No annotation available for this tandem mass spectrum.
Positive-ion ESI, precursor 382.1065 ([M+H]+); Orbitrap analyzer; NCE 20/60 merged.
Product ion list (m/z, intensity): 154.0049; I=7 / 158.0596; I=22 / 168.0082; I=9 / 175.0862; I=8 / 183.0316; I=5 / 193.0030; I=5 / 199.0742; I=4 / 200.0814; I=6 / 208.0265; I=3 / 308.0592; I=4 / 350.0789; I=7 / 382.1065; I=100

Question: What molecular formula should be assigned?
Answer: C19H16ClN5O2
Question: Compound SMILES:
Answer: COc1ccc(Cl)cc1Nc1nc(N)nc(-c2oc3ccccc3c2C)n1
